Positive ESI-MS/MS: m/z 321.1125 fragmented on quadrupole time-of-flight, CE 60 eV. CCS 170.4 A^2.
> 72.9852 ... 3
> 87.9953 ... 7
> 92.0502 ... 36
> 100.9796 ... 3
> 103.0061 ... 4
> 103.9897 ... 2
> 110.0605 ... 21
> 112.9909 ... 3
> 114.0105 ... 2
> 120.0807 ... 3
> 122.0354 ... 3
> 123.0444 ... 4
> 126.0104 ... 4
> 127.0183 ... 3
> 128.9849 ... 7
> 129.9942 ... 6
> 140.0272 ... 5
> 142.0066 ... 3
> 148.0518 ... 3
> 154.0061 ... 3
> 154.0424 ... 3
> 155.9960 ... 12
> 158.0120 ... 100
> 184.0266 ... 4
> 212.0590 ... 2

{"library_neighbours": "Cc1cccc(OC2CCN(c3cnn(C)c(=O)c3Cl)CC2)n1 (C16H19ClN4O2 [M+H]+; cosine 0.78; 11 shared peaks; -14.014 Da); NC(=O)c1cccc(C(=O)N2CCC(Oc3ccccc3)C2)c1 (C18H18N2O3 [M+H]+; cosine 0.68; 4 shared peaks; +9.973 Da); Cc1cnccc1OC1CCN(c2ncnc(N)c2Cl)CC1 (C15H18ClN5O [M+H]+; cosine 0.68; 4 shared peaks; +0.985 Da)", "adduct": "[M+H]+", "candidate_formulas": "C17H17FO5 (-2.4 ppm), C7H19Cl2FN8O (+2.9 ppm), C15H17ClN4O2 (+3.8 ppm), C15H16F4O3 (+5.2 ppm), C18H15F3O2 (+8.8 ppm); 67 CHNOPSFCl formulas within 10 ppm", "formula": "C15H17ClN4O2", "smiles": "Cc1cccc(OC2CCN(c3cn[nH]c(=O)c3Cl)CC2)n1"}
